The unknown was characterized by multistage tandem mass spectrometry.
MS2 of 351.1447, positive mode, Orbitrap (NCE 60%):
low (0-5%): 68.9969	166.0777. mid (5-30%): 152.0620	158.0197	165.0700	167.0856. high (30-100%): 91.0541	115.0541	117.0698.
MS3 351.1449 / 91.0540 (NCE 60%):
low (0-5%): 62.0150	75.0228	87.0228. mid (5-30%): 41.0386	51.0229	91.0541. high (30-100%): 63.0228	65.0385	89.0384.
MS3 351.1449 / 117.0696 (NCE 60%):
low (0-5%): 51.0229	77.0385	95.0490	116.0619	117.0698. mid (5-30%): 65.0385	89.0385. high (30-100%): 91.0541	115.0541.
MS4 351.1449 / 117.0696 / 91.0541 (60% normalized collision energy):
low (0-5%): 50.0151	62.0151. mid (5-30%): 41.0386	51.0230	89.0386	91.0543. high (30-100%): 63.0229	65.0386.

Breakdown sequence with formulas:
C19H19N4O3+, minus C12H12N4O3 gives C7H7+
C19H19N4O3+, minus C10H10N4O3 gives C9H9+, minus C2H2 gives C7H7+
1. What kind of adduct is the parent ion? [M+H]+
2. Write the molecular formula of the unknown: C19H18N4O3
3. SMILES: c1ccc(C(CCNC(=O)c2n[nH]c(=O)[nH]c2=O)c2ccccc2)cc1
